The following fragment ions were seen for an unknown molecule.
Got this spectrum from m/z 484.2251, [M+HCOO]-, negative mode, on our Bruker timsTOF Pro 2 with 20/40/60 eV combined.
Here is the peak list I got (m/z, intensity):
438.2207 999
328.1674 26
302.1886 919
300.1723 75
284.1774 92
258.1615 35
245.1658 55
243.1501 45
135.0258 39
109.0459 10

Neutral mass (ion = [M+HCOO]-): 484.2251 - 44.9982 = 439.2269 Da.
Mass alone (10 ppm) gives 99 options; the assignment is C25H30FN3O3, error -0.5 ppm, RDBE 12.
What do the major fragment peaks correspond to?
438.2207 C25H29FN3O3-, loss of formic acid from the adduct (CH2O2)
284.1774 C17H22N3O-, loss of C9H9FO4
245.1658 C15H21N2O-, loss of C11H10FNO4
243.1501 C15H19N2O-, loss of C11H12FNO4
135.0258 C8H4FO-, loss of C18H27N3O4
Putative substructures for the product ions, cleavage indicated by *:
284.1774 *C1CC(C(=O)NC2CC(C)N(Cc3ccccc3)C2)N(*)C1
245.1658 *CC(*)C(=O)NC1CC(C)N(Cc2ccccc2)C1
243.1501 *CC(*)C(=O)NC1CC(C)N(Cc2ccccc2)C1
135.0258 *C(=O)Cc1ccccc1F
In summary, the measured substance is c1ccccc1CN1CC(NC(=O)C2CC(O)CN2C(=O)Cc2ccccc2F)CC1C, of composition C25H30FN3O3.
